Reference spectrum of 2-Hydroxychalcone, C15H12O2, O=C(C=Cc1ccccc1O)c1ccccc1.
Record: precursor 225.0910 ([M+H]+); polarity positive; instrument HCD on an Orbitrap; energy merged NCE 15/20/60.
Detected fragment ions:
(53.038, 4) (77.038, 6)(C6H5+) (95.049, 42)(C6H7O+) (105.033, 100)(C7H5O+) (183.080, 8) (225.091, 7)(C15H13O2+)
